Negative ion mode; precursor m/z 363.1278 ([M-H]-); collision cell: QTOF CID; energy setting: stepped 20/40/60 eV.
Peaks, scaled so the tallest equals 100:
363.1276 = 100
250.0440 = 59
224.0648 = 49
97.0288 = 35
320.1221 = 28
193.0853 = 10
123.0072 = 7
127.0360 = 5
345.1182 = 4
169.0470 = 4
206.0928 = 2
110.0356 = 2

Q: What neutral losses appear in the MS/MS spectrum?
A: H2O (water) to 345.1182; CHNO (isocyanic acid) to 320.1221
Q: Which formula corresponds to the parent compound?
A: C17H18F2N4O3
Q: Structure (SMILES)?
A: CCC1(c2nc(CC(=O)NCc3ccc(F)c(F)c3)no2)CCNC1=O
